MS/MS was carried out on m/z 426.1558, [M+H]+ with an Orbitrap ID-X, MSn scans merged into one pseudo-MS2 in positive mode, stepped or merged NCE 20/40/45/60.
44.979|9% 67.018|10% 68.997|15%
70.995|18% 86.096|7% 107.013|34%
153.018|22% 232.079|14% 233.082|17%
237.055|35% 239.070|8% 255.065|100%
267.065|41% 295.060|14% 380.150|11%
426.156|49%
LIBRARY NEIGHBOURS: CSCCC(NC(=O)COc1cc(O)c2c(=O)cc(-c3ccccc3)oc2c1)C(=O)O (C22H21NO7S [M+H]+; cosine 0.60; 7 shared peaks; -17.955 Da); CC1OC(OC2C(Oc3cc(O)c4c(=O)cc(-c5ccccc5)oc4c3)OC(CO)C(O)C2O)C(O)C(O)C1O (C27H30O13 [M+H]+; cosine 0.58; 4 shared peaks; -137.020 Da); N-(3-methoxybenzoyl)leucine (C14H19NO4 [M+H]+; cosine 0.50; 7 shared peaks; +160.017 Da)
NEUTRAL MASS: 425.1475
FORMULA: C23H23NO7
CLASS: Flavones
SMILES: CC(C)CC(NC(=O)COc1cc(O)c2c(=O)cc(-c3ccccc3)oc2c1)C(=O)O
